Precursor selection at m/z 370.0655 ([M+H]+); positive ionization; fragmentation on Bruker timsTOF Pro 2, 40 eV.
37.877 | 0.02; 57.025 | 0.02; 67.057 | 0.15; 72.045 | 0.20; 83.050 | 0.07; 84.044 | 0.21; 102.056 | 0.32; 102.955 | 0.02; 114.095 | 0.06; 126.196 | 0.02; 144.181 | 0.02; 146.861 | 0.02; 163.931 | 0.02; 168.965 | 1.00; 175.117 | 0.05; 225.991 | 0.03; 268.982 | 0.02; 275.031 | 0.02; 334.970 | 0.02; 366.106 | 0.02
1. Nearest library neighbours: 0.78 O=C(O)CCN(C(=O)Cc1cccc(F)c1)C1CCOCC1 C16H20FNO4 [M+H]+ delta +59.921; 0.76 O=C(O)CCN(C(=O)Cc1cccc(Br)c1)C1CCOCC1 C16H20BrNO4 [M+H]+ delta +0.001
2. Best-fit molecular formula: C16H20BrNO4
3. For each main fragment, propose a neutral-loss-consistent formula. 168.965 C7H6Br+, 102.056 C4H8NO2+, 84.044 C4H6NO+, 83.050 C5H7O+, 72.045 C3H6NO+, 67.057 C5H7+
4. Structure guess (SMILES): Brc1ccc(CC(=O)N(CCC(=O)O)C2CCOCC2)cc1
